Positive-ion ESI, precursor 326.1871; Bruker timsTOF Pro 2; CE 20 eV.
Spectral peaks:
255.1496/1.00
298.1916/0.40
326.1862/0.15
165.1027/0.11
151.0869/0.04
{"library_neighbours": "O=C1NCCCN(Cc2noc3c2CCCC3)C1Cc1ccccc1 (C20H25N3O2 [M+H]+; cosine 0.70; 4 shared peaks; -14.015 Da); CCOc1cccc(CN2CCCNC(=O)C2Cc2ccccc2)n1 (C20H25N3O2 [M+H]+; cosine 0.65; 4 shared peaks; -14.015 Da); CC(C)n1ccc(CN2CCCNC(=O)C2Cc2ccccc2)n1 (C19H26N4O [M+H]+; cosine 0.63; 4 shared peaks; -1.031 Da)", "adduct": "[M+H]+", "neutral_mass": "325.1790", "formula": "C19H23N3O2", "groups": "lactam, tertiary amine, benzene ring, pyridine", "smiles": "Cn1ccc(CN2CCCNC(=O)C2Cc2ccccc2)cc1=O"}
